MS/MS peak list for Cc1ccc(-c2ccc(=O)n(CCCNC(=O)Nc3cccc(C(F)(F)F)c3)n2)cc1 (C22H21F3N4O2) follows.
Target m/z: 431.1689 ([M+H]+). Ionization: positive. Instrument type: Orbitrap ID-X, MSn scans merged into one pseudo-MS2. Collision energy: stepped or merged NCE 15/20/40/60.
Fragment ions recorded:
Weak (<5%): 198.0786 / 156.0680 / 91.0541
Medium (5-30%): 245.0896 / 187.0866 / 171.0916 / 171.0804 / 144.0807 / 128.0619
Strong (>30%): 270.1236 / 227.1179 / 199.0865
